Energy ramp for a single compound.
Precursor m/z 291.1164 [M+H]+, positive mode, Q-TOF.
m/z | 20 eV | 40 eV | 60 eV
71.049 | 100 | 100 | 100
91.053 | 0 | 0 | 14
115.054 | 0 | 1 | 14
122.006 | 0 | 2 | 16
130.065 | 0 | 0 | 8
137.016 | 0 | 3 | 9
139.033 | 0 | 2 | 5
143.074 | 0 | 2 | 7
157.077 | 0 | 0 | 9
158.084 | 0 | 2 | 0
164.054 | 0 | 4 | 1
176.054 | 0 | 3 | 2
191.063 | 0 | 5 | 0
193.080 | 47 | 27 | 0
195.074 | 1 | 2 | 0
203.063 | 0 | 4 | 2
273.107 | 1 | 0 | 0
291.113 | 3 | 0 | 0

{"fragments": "193.080 C10H13N2S+, 122.006 C6H4NS+, 71.049 C4H7O+", "formula": "C15H18N2O2S", "smiles": "N#Cc1c(NC(=O)C2CCCO2)sc2c1CCCCC2"}
